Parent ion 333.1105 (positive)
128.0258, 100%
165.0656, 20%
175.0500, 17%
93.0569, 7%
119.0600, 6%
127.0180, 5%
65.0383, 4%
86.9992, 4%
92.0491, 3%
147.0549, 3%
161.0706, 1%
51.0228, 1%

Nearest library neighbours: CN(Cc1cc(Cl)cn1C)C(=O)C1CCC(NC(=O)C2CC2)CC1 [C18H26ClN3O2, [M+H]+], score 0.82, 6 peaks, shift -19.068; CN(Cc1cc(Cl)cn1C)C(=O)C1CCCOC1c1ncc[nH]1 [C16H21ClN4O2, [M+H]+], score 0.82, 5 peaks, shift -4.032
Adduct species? [M+H]+
Which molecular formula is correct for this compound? C16H17ClN4O2
Assigned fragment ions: 175.0500 C9H7N2O2+, 128.0258 C6H7ClN+, 119.0600 C7H7N2+, 93.0569 C6H7N+, 65.0383 C5H5+
Which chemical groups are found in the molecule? amide, benzene ring, imidazole, aryl chloride
Q: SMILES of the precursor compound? CN(Cc1cc(Cl)cn1C)C(=O)c1ccc2[nH]c(=O)n(C)c2c1
Instrument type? Orbitrap ID-X
Which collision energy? NCE 60%
